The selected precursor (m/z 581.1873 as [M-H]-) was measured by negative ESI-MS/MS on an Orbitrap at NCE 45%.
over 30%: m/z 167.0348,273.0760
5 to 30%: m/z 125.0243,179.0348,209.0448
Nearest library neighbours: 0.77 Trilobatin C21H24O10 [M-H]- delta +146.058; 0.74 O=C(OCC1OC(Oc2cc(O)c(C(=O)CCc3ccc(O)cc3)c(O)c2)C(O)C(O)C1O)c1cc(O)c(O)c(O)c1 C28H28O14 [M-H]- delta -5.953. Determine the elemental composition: C27H34O14. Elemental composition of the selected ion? C27H33O14-. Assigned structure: CC1OC(OC2C(Oc3cc(O)c(C(=O)CCc4ccc(O)cc4)c(O)c3)OC(CO)C(O)C2O)C(O)C(O)C1O. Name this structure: naringin dihydrochalcone.
